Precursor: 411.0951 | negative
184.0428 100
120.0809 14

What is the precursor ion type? [M+Cl]-
What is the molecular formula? C19H21FN2O3S
Deduced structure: Cc1ccc(S(=O)(=O)NCC2CC(=O)N(c3ccc(F)cc3)C2)cc1C
Which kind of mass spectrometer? Orbitrap ID-X
Energy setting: 60% (normalized)
